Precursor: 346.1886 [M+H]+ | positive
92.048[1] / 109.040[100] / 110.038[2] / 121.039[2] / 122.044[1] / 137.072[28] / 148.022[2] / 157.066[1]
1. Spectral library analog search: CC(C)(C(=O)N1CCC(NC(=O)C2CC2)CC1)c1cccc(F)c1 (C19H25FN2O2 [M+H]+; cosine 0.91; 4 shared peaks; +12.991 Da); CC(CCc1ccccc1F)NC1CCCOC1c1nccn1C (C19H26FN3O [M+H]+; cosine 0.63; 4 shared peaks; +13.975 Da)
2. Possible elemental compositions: C17H23N5O3 (+3.6 ppm), C9H28ClN9OS (-3.7 ppm), C13H29ClFN3O4 (-5.0 ppm); 37 CHNOPSFCl formulas within 10 ppm
3. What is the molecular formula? C17H23N5O3
4. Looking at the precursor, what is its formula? C17H24N5O3+
5. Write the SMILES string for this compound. CCn1ncc(C(=O)N2CCC3CCC32c2nnc(COC)o2)c1C
6. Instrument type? Bruker timsTOF Pro 2
7. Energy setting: 60 eV
8. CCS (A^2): 244.8
